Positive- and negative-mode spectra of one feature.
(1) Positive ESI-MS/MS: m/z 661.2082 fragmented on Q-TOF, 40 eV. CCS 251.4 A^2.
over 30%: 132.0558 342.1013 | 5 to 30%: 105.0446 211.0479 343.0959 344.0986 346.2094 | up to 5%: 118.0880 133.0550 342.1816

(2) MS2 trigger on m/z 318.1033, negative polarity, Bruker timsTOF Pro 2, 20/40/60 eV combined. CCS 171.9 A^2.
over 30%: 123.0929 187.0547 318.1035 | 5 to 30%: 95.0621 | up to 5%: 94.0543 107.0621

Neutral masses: 319.1095 from 661.2082 as [2M+Na]+, 319.1106 from 318.1033 as [M-H]-.
Molecular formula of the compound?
C14H17N5O2S
Main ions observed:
from the [2M+Na]+ precursor, 132.0558 C7H6N3+, 105.0446 C6H5N2+
Candidate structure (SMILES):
CCn1nc(C)c(S(=O)(=O)Nc2cnn3ccccc23)c1C
